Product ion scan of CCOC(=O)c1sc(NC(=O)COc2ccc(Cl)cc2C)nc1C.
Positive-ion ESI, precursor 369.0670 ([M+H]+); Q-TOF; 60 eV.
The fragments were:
> 30 %	100.0216 [C4H6NS+]; 112.0093 [C4H4N2S+]; 114.0247 [C4H6N2S+]; 125.0155 [C7H6Cl+]; 141.0122 [C5H5N2OS+]; 158.0150; 159.0210; 171.0227; 185.0023 [C6H5N2O3S+]
5–30 %	73.0105; 89.0386 [C7H5+]; 127.0324 [C5H7N2S+]; 130.0202 [C4H6N2OS+]; 144.0127 [C5H6NO2S+]; 157.0199
